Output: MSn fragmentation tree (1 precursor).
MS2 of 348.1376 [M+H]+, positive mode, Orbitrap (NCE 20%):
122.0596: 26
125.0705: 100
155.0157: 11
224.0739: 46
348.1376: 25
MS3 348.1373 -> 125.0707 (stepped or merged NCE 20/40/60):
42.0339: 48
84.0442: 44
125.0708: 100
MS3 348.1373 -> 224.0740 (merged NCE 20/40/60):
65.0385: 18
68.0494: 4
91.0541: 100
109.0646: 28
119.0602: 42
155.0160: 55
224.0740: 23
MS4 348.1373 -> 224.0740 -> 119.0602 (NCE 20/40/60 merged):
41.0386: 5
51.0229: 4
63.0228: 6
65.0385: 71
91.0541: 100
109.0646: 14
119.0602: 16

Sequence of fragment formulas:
C17H22N3O3S+ -(C11H13NO2S)-> C6H9N2O+
C17H22N3O3S+ -(C6H8N2O)-> C11H14NO2S+
Formula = C17H21N3O3S
Smiles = Cc1ccc(S(=O)(=O)N2CCC(Oc3cc(C)nc(C)n3)C2)cc1
